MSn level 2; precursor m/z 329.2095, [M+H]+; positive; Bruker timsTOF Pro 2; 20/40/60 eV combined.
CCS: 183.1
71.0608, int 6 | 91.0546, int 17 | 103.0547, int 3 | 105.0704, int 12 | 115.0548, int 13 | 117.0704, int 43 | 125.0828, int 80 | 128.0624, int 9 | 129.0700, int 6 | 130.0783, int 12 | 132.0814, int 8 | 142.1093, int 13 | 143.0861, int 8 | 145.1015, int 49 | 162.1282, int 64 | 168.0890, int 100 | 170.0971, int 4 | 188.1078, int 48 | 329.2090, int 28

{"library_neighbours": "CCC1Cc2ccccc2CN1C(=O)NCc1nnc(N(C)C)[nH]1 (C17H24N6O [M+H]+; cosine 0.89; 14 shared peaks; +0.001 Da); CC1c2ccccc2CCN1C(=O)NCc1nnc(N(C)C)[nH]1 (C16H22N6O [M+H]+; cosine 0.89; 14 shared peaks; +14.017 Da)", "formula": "C17H24N6O", "smiles": "CCC1c2ccccc2CCN1C(=O)NCc1nnc(N(C)C)[nH]1"}
